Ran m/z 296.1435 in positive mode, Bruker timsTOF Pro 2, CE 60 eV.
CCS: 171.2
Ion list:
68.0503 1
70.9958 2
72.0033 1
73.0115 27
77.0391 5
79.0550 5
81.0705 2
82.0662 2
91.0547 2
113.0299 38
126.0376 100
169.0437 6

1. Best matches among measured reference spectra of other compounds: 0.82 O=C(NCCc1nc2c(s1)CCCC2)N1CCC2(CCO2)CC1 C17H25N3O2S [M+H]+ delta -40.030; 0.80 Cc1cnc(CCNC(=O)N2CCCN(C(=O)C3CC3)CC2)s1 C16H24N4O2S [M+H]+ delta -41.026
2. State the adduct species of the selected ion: [M+H]+
3. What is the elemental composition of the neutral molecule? C14H21N3O2S
4. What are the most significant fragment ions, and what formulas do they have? 169.0437 C7H9N2OS+; 126.0376 C6H8NS+; 113.0299 C5H7NS+; 79.0550 C6H7+; 77.0391 C6H5+
5. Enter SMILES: Cc1csc(CCNC(=O)N2CCC3(CCO3)CC2)n1
6. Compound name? N-[2-(4-methyl-1,3-thiazol-2-yl)ethyl]-1-oxa-7-azaspiro[3.5]nonane-7-carboxamide
